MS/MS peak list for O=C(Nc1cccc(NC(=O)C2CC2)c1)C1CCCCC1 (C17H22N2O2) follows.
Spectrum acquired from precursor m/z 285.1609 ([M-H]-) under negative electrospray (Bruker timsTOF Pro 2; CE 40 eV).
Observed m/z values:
mzs = np.array([285.1615,107.0605,175.0873,217.1329,243.1158,134.0627,201.0675])
intensities = np.array([999,691,612,285,191,123,88])
